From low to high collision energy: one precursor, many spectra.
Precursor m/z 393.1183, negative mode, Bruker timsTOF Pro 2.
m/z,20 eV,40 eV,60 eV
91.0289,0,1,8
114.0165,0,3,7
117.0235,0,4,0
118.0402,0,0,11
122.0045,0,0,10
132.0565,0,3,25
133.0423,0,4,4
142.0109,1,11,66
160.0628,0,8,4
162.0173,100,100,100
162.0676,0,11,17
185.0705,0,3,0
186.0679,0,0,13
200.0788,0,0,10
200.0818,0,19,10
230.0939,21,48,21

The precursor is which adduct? [M-H]-
Top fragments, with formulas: 230.0939 C12H12N3O2-; 200.0818 C11H10N3O-; 186.0679 C10H8N3O-; 162.0676 C8H8N3O-; 162.0173 C6H3F3NO-; 142.0109 C6H2F2NO-; 132.0565 C7H6N3-; 122.0045 C6HFNO-
Neutral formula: C18H17F3N4O3
Annotation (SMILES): c1ccc(C(F)(F)F)c(OCCNC(=O)c2ccnc(NC(=O)C3CC3)c2)n1
